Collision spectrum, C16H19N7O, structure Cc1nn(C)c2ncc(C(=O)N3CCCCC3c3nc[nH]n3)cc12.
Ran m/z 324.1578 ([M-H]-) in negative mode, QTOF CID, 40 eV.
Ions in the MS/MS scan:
ProductMz    abundance    ion
--------------------------------------
134.0720     100.0        C7H8N3-
118.0402     26.5         C6H4N3-
189.0783     22.6         C9H9N4O-
146.0721     18.6         C8H8N3-
177.0781     10.0         C8H9N4O-
324.1586     5.6          C16H18N7O-
122.0714     4.9          C6H8N3-
81.0334      4.6          C5H5O-
132.0564     3.4          C7H6N3-
107.0489     2.5
Ion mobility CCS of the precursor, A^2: 179.8
